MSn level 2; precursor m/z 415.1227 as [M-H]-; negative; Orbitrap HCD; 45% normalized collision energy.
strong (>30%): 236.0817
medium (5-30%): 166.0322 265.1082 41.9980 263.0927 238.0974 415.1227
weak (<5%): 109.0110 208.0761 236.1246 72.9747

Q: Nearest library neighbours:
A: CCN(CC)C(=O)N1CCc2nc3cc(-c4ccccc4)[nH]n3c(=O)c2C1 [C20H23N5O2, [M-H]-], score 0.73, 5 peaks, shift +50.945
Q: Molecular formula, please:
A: C23H20N4O2S
Q: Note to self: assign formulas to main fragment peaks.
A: 265.1082 C15H13N4O-; 236.0817 C14H10N3O-; 166.0322 C8H8NOS-
Q: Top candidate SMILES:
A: O=C(CSc1ccccc1)N1CCc2nc3cc(-c4ccccc4)[nH]n3c(=O)c2C1
Q: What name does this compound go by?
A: 2-phenyl-7-[2-(phenylsulfanyl)acetyl]-5,6,7,8-tetrahydropyrazolo[1,5-a]pyrido[4,3-d]pyrimidin-9(1H)-one
